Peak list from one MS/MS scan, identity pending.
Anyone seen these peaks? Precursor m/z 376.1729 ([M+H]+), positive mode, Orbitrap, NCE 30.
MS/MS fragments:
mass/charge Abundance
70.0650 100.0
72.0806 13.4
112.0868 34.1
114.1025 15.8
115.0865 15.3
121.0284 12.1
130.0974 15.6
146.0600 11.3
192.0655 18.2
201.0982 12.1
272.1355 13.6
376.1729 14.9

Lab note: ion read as [M+H]+, so M = 376.1729 - 1.0073 = 375.1656 Da.
Candidates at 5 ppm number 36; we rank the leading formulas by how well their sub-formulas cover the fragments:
C16H21N7O4 +0.3 ppm, 100%
C13H22FN7O5 -2.7 ppm, 100%
C14H26N5O5P -4.1 ppm, 100%
Parsimony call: C16H21N7O4 (+0.3 ppm, RDBE 10) beats C13H22FN7O5, which covers the fragments equally but needs more heteroatom kinds.
Top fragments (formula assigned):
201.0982 C7H13N4O3+, loss of C9H9N3O
130.0974 C5H12N3O+, loss of C11H10N4O3
115.0865 C5H11N2O+, loss of C11H11N5O3
114.1025 C5H12N3+, loss of C11H10N4O4
112.0868 C5H10N3+, loss of C11H12N4O4
72.0806 C4H10N+, loss of C12H12N6O4
70.0650 C4H8N+, loss of C12H14N6O4
For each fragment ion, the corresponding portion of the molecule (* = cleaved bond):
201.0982 *C(=O)NC(CCCN=C(N)N)C(=O)O
114.1025 *C(*)CCCN=C(N)N
112.0868 *C(*)CCCN=C(N)N
Output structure NC(N)=NCCCC(NC(=O)CCn1nnc2ccccc2c1=O)C(=O)O, formula C16H21N7O4.
